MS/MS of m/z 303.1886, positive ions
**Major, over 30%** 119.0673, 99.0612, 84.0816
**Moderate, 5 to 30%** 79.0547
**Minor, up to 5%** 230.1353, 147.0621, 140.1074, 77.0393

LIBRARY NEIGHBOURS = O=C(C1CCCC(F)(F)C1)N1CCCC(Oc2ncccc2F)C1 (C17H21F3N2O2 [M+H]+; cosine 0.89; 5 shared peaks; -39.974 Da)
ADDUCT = [M+H]+
FORMULA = C15H24F2N2O2
SMILES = CCNC(=O)C1(NC(=O)C2CCC(F)(F)CC2)CCCC1
INSTRUMENT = Bruker timsTOF Pro 2
COLLISION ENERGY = 40 eV
CCS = 170.8
